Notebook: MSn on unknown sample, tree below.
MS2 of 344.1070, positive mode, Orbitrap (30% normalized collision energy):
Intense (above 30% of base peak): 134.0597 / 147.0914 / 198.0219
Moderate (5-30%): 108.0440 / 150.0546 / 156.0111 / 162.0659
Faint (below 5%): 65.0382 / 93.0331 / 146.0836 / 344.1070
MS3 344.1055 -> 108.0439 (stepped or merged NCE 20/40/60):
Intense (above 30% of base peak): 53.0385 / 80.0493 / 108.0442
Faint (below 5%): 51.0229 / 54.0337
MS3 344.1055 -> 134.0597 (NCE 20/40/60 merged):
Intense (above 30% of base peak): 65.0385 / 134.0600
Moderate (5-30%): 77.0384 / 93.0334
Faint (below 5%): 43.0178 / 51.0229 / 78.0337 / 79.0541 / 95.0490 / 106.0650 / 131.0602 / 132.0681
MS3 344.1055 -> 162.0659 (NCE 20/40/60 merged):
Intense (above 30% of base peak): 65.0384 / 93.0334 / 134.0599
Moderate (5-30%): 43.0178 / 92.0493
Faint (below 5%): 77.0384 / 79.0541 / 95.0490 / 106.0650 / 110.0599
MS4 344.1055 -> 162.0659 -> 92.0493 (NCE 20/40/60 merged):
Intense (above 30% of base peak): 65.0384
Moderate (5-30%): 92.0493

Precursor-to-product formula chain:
C17H18N3O3S+ -(C9H10N2O2S)-> C8H8NO+
ADDUCT	[M+H]+
FORMULA	C17H17N3O3S
SMILES	CC(=O)Nc1ccc(S(=O)(=O)n2cnc3cc(C)c(C)cc32)cc1
